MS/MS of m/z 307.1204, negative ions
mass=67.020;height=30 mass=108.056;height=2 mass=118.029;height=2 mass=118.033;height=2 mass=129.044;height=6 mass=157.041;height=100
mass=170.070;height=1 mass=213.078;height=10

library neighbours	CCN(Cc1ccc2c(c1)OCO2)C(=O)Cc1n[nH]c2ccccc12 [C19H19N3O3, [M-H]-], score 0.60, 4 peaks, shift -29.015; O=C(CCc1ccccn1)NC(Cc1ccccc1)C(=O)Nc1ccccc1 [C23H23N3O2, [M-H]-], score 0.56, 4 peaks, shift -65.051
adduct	[M-H]-
formula	C17H16N4O2
precursor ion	C17H15N4O2-
fragments	213.078 C11H9N4O-, 67.020 C4H3O-
groups	amide, benzene ring, furan
smiles	O=C(Nc1ccc(Cc2nnc3n2CCC3)cc1)c1ccco1
instrument	Bruker timsTOF Pro 2
collision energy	60 eV
ccs	181.2
